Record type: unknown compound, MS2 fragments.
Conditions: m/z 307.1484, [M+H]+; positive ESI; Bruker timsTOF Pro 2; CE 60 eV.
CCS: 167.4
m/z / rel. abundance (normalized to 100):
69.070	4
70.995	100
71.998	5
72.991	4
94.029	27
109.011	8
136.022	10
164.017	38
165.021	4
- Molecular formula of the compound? C16H22N2O2S
- Which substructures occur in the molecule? methoxy; tertiary amine; furan; thiazole
- In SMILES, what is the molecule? COCCN(Cc1csc(-c2ccco2)n1)C(C)C1CC1
